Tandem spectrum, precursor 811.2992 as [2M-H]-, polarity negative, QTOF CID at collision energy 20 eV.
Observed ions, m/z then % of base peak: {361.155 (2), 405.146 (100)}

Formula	C23H22N2O5
Fragments	405.146 C23H21N2O5-
Smiles	COc1cc2c(cc1OC)C(CC(=O)O)N(C(=O)c1ccc3ccccc3n1)CC2
